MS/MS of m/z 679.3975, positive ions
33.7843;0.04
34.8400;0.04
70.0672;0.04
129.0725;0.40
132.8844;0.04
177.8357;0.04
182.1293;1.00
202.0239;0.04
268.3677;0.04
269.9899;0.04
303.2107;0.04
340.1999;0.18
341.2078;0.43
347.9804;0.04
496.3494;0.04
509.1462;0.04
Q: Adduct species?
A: [2M+H]+
Q: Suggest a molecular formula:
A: C20H25N3O2
Q: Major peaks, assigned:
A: 182.1293 C9H16N3O+
Q: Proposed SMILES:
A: CC(C)c1nc(C2CCCN2C(=O)C2CCCc3ccccc32)no1
Q: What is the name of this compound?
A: 5-(propan-2-yl)-3-[1-(1,2,3,4-tetrahydronaphthalene-1-carbonyl)pyrrolidin-2-yl]-1,2,4-oxadiazole
Q: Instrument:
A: Bruker timsTOF Pro 2
Q: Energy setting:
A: 60 eV
Q: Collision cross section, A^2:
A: 266.8
